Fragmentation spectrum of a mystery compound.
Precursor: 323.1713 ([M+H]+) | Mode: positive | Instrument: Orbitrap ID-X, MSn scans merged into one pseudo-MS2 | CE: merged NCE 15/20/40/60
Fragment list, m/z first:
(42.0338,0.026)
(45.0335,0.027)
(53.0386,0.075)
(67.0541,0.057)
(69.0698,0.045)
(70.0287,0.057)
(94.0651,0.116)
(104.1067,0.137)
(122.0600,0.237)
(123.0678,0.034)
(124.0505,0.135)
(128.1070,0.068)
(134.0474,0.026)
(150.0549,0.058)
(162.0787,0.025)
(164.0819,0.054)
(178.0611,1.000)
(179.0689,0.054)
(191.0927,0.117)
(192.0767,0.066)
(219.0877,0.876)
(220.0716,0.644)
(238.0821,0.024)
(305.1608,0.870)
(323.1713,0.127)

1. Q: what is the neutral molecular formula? C15H22N4O4
2. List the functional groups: amide; alcohol; pyrazole; pyrimidine
3. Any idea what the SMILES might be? Cc1[nH]c2cc(=O)[nH]n2c(=O)c1CCC(=O)NC(CO)C(C)C
